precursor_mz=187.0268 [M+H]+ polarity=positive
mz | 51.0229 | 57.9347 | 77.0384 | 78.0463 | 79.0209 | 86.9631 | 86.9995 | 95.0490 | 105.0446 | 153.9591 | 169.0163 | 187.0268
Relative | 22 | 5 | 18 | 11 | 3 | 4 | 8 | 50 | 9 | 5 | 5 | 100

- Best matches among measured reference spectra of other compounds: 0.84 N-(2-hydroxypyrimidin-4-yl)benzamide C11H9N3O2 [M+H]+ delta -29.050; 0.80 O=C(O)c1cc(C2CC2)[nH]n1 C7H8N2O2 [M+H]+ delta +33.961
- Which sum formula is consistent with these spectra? C7H7ClN2O2
- Major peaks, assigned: 169.0163 C7H6ClN2O+, 105.0446 C6H5N2+
- Detected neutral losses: H2O (water) to 169.0163
- Give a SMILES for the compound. O=C(O)c1n[nH]c(C2CC2)c1Cl
- Instrument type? Orbitrap ID-X, MSn scans merged into one pseudo-MS2
- CE: stepped or merged NCE 20/40/45/60
